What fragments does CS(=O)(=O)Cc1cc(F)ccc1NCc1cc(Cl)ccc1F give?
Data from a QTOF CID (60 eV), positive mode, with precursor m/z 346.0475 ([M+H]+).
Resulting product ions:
small peaks (<5%):
116.991, 135.049, 183.062, 210.072, 211.080, 246.048 [C14H10ClFN+]
mid-size peaks (5-30%):
83.030, 107.030, 108.037 [C7H5F+], 109.045, 124.057, 136.057, 230.078 [C14H10F2N+]
big peaks (>30%):
143.007
